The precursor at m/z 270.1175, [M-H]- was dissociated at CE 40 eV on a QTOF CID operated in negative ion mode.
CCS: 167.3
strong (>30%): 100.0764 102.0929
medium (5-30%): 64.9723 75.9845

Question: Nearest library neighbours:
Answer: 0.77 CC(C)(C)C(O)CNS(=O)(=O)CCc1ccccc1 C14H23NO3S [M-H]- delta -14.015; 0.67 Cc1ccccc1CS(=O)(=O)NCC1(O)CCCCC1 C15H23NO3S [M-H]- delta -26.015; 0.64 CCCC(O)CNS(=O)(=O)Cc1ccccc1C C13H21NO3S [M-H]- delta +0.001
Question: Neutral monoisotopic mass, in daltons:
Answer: 271.1242
Question: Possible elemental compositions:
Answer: C13H21NO3S (+2.1 ppm), C10H20ClF2N3O (-5.6 ppm), C10H19F2NO5 (+6.1 ppm), C11H18FN5S (-7.1 ppm); 15 CHNOPSFCl formulas within 10 ppm
Question: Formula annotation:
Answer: C13H21NO3S
Question: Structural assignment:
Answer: CC(C)C(O)CNS(=O)(=O)CCc1ccccc1
